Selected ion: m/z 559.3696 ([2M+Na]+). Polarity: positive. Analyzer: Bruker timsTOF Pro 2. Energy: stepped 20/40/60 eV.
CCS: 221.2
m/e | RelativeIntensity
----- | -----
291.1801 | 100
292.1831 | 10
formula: C13H24N4O2
precursor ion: C26H48N8NaO4+
